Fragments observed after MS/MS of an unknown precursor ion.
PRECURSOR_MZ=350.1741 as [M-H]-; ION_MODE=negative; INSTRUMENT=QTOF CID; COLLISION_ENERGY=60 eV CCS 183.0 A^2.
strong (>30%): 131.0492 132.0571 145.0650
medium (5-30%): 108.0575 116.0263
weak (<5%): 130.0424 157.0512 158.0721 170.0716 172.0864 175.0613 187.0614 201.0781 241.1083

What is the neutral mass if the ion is [M-H]-? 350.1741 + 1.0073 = 351.1814 Da.
Tolerance 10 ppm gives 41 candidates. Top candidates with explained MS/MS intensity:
C15H22FN7O2 -1.5 ppm, 100%
C18H21N7O +1.8 ppm, 100%
C16H26N5O2P -2.9 ppm, 100%
C17H25N3O5 +5.6 ppm, 100%
C15H25N7OS -7.8 ppm, 100%
Same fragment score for C18H21N7O and C17H25N3O5; reported formula C18H21N7O (error +1.8 ppm, RDBE 12).
Assigned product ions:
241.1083 C13H13N4O-, loss of C5H7N3
201.0781 C10H9N4O-, loss of C8H11N3
175.0613 C8H7N4O-, loss of C10H13N3
172.0864 C10H10N3-, loss of C8H10N4O
132.0571 C7H6N3-, loss of C11H14N4O
116.0263 C6H2N3-, loss of C12H18N4O
108.0575 C5H6N3-, loss of C13H14N4O
Cleavage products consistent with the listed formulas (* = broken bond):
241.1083 *CC1CCCN1C(=O)c1ccnc2[nH]c(C)nc12
201.0781 *CCN(*)C(=O)c1ccnc2[nH]c(C)nc12
175.0613 *N(*)C(=O)c1ccnc2[nH]c(C)nc12
132.0571 *c1ccnc2[nH]c(C)nc12
Hence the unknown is [nH]1c(C)nc2c(C(=O)N3CCCC3Cn3cc(C4CC4)nn3)ccnc12, corresponding to C18H21N7O.
Alternative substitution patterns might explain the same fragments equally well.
